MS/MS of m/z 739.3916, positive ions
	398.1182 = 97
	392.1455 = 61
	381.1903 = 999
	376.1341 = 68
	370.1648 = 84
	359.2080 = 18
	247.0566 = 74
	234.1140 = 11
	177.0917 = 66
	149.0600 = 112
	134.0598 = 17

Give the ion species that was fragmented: [2M+Na]+
Q: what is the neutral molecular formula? C19H26N4O3
Annotated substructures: amide
Inferred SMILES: CC(C)c1noc(C(NC(=O)c2cccn2C2CC2)C2CCOCC2)n1
Compound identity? 1-cyclopropyl-N-[(oxan-4-yl)[3-(propan-2-yl)-1,2,4-oxadiazol-5-yl]methyl]-1H-pyrrole-2-carboxamide
MS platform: Bruker timsTOF Pro 2
Energy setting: stepped 20/40/60 eV
CCS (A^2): 272.1
